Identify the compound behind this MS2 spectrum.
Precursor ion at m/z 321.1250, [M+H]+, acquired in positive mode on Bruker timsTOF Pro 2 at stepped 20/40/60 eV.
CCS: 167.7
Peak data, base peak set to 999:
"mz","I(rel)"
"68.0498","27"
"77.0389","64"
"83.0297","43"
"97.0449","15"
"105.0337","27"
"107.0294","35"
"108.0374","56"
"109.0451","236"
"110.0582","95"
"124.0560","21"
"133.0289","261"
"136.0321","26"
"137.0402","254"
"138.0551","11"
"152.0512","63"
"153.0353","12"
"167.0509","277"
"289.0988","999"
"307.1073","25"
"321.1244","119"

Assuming [M+H]+, subtracting the adduct gives 321.1250 - 1.0073 = 320.1177 Da for the neutral.
Of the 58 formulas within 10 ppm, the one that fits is C16H17FN2O4 (+1.5 ppm, RDBE 9).
Can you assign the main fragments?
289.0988 C15H14FN2O3+, loss of methanol (CH4O)
167.0509 C9H8FO2+, loss of C7H10N2O2
137.0402 C8H6FO+, loss of C8H12N2O3
133.0289 C8H5O2+, loss of C8H13FN2O2
109.0451 C7H6F+, loss of C9H12N2O4; fluorobenzyl
Structural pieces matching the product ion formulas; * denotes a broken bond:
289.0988 *C(=O)c1ccc(F)c(CNC(=O)Cc2c(C)noc2C)c1
167.0509 *Cc1cc(C(=O)OC)ccc1F
137.0402 *Cc1cc(C(*)=O)ccc1F
133.0289 *c1ccc(C(=O)OC)cc1*
Spectrum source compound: COC(=O)c1ccc(F)c(CNC(=O)Cc2c(C)noc2C)c1, C16H17FN2O4.
